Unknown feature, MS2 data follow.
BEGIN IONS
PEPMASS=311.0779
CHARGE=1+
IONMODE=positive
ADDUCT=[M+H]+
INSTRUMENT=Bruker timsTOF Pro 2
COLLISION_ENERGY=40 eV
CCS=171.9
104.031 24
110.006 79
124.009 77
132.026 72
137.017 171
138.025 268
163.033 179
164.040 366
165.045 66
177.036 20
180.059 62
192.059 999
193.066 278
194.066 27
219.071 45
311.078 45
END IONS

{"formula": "C13H12F2N4OS", "smiles": "CCc1nc(NCc2cc(C(F)F)on2)c2ccsc2n1"}
